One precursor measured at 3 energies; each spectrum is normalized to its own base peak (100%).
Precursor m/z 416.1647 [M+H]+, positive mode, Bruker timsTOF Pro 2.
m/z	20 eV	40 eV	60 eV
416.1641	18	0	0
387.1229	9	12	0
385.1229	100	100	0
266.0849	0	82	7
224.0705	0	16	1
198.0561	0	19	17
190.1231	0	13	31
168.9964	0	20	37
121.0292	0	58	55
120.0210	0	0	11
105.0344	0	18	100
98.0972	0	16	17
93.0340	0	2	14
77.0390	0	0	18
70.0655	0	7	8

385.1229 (C20H21N2O4S+) is most intense at low collision energy but is overtaken by 105.0344 (C7H5O+) at high collision energy.
Fragments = 387.1229 C19H21N3O4S+; 385.1229 C20H21N2O4S+; 266.0849 C13H16NO3S+; 224.0705 C14H10NO2+; 168.9964 C7H5O3S+; 105.0344 C7H5O+; 98.0972 C6H12N+; 77.0390 C6H5+
Formula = C21H25N3O4S
Smiles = CNC(=O)c1ccc(NC(=O)c2cccc(S(=O)(=O)N3CCCCCC3)c2)cc1
